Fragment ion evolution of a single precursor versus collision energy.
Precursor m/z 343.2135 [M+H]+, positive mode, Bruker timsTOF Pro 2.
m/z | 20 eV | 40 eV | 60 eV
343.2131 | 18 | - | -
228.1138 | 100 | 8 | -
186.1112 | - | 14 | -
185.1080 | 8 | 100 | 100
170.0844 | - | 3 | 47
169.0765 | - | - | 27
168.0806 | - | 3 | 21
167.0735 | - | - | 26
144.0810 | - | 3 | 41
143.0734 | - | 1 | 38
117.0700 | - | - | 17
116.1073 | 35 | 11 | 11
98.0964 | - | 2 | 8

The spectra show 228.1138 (C13H14N3O+) as the strongest signal at low energy, with 185.1080 (C12H13N2+) taking its place at high energy.
Fragments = 228.1138 C13H14N3O+, 185.1080 C12H13N2+, 170.0844 C11H10N2+, 169.0765 C11H9N2+, 168.0806 C12H10N+, 167.0735 C12H9N+, 116.1073 C6H14NO+
Formula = C19H26N4O2
Name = N-{[2-(3,5-dimethyl-1H-pyrazol-1-yl)phenyl]methyl}-3-(hydroxymethyl)piperidine-1-carboxamide
Smiles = Cc1cc(C)n(-c2ccccc2CNC(=O)N2CCCC(CO)C2)n1
